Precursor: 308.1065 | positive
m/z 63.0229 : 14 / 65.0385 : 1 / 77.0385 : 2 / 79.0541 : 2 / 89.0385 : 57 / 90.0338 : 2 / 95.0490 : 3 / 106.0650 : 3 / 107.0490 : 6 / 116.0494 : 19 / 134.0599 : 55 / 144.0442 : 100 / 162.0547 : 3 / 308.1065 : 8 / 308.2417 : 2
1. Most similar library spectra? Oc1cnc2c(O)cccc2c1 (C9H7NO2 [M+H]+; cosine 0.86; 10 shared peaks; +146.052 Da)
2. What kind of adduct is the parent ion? [M+H]+
3. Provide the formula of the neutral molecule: C14H17N3O3S
4. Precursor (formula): C14H18N3O3S+
5. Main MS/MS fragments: 144.0442 C9H6NO+, 116.0494 C8H6N+
6. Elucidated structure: CS(=O)(=O)N1CCN(C(=O)c2cccc3cc[nH]c23)CC1
7. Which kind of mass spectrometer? Orbitrap ID-X, MSn scans merged into one pseudo-MS2
8. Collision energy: NCE 15/20/40/60 merged
